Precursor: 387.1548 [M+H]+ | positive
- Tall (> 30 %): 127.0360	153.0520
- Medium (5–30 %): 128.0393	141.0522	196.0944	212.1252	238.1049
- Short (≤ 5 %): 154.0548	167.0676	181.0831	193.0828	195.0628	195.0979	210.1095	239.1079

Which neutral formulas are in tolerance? C18H24F2N2O3S (-0.1 ppm), C11H24F2N8OS2 (-1.9 ppm), C19H17F3N6 (+2.2 ppm); 117 CHNOPSFCl formulas within 10 ppm
Predicted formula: C18H24F2N2O3S
Precursor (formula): C18H25F2N2O3S+
Exercise: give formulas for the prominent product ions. 212.1252 C12H16F2N+; 210.1095 C12H14F2N+; 196.0944 C11H12F2N+; 181.0831 C11H11F2+; 167.0676 C10H9F2+; 153.0520 C9H7F2+; 141.0522 C8H7F2+; 127.0360 C7H5F2+
What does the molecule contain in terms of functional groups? sulfone, urea, benzene ring, piperidine, aryl fluoride
Deduced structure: CC1CS(=O)(=O)CC1NC(=O)N1CCC(Cc2c(F)cccc2F)CC1
MS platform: Bruker timsTOF Pro 2
CE: 40 eV
Collision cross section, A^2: 191.0
